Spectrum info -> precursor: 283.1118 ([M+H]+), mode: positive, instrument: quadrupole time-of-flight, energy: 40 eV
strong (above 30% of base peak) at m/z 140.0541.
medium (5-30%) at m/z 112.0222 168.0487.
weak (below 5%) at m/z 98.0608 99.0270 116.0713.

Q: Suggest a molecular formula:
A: C13H18N2O3S
Q: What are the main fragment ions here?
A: 168.0487 C8H10NOS+; 140.0541 C7H10NS+; 112.0222 C5H6NS+
Q: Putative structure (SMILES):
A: Cc1nc(CCCC(=O)N2CCC(C(=O)O)C2)cs1
